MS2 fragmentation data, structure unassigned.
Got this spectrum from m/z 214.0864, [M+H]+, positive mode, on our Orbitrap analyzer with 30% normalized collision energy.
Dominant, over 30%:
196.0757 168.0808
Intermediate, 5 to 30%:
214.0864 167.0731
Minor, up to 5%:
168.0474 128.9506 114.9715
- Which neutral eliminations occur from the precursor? H2O (water) to 196.0757, CH2O2 (formic acid (or H2O + CO)) to 168.0808
- MolecularFormula: C13H11NO2
- SMILES: O=C(O)C1(c2nccc3ccccc23)CC1
